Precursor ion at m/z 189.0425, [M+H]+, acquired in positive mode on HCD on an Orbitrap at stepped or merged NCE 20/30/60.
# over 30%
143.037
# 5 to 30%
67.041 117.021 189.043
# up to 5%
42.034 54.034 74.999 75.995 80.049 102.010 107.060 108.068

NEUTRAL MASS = 188.0353
FRAGMENTS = 143.037 C6H8ClN2+; 117.021 C4H6ClN2+; 107.060 C6H7N2+
NEUTRAL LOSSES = CH2O2 (formic acid (or H2O + CO)) to 143.037
FORMULA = C7H9ClN2O2
SMILES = Cc1nn(C(C)C(=O)O)cc1Cl
